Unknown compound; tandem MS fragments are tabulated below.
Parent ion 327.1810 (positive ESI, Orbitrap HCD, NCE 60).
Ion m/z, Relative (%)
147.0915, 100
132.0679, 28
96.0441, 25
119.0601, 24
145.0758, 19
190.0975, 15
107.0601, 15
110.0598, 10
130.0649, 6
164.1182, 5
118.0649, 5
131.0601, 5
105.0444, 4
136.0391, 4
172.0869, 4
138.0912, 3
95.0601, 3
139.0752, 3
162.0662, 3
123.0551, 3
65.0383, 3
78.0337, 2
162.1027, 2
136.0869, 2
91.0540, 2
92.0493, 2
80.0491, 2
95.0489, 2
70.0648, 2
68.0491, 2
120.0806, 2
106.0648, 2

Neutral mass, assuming [M+H]+: 327.1810 - 1.0073 = 326.1737 Da.
Within 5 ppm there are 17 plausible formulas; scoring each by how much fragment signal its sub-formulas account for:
C13H23ClN8 +0.9 ppm, 82%
C18H22N4O2 -1.7 ppm, 99%
C11H19FN10O +3.0 ppm, 97%
C18H22N4O2 accounts for m/z 136.0391 as C7H6NO2+, something the runner-up C11H19FN10O cannot do.
C18H22N4O2 (-1.7 ppm, RDBE 10) gives the best fit to the product ions.
Fragment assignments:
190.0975 C10H12N3O+, loss of C8H11NO
147.0915 C9H11N2+, loss of C9H12N2O2
145.0758 C9H9N2+, loss of C9H14N2O2
132.0679 C8H8N2+, loss of C10H15N2O2
119.0601 C7H7N2+, loss of C11H16N2O2
107.0601 C6H7N2+, loss of C12H16N2O2
96.0441 C5H6NO+, loss of C13H17N3O
Bond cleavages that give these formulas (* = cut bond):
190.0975 *C(=O)NC1CCN(c2ccccn2)C1
147.0915 *C1CCN(c2ccccn2)C1
145.0758 *C1CCN(c2ccccn2)C1
132.0679 *CCN(C*)c1ccccn1
ID: N(C(=O)Nc1cccc(OCC)c1)C1CCN(c2ccccn2)C1  FORMULA: C18H22N4O2
